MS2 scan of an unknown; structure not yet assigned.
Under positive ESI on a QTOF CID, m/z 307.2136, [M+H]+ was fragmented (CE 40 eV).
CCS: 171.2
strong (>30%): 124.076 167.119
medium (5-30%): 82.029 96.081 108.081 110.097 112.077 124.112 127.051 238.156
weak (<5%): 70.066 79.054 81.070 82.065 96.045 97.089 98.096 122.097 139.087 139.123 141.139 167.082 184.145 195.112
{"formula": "C16H26N4O2", "smiles": "CCCc1ncc(CNC(=O)N2CCC3(CCN(C)C3)C2)o1"}
